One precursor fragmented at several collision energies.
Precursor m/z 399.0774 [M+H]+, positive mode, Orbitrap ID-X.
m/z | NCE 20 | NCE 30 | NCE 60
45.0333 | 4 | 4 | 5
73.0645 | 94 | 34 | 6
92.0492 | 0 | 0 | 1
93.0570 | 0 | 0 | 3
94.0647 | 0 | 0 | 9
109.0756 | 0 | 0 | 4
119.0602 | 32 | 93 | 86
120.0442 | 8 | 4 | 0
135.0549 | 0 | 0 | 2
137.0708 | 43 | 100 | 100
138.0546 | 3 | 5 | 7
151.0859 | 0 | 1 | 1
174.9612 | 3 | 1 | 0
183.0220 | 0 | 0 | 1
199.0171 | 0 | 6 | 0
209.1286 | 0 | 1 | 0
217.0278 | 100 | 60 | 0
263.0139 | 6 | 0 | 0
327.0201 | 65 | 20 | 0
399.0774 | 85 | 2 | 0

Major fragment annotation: 327.0201 C13H12ClN2O4S+; 137.0708 C7H9N2O+; 119.0602 C7H7N2+; 73.0645 C4H9O+. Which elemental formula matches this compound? C17H19ClN2O5S. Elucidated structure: COCC(C)Oc1ccc(Cl)cc1S(=O)(=O)NC(=O)c1ccnc(C)c1.
